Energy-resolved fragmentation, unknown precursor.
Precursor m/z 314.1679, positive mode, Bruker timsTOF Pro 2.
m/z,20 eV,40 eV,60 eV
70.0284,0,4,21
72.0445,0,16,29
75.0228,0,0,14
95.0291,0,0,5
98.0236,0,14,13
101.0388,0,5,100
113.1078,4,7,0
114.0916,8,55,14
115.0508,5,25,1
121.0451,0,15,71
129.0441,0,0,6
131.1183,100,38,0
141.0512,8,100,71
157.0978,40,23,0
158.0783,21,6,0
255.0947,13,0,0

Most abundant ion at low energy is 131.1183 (C6H15N2O+); at high energy it is 101.0388 (C8H5+).
ADDUCT	[M+H]+
FRAGMENTS	255.0947 C12H13F2N2O2+; 158.0783 C8H10F2N+; 157.0978 C7H13N2O2+; 141.0512 C8H7F2+; 131.1183 C6H15N2O+; 121.0451 C8H6F+; 115.0508 C4H7N2O2+; 114.0916 C6H12NO+
FORMULA	C15H21F2N3O2
NAME	3-({[2-(2,4-difluorophenyl)ethyl]carbamoyl}amino)-N-(propan-2-yl)propanamide
SMILES	CC(C)NC(=O)CCNC(=O)NCCc1ccc(F)cc1F
